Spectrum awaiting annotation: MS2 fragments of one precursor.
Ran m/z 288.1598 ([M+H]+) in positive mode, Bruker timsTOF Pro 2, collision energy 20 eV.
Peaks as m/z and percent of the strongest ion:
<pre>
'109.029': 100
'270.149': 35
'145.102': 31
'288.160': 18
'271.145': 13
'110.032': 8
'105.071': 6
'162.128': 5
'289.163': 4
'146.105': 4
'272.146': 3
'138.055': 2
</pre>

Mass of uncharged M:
287.1521
Formula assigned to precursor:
C17H22NO3+
What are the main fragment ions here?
270.149 C17H20NO2+, 162.128 C11H16N+, 145.102 C11H13+, 109.029 C6H5O2+, 105.071 C8H9+
m/z 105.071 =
C8H9+
Which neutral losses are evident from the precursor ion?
H2O (water) to 270.149
What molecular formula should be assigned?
C17H21NO3
Unsaturation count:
8
Groups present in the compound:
amide; alcohol; benzene ring; furan
Output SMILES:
Cc1ccc(CC(CO)CNC(=O)c2ccoc2C)cc1
Name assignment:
N-{3-hydroxy-2-[(4-methylphenyl)methyl]propyl}-2-methylfuran-3-carboxamide
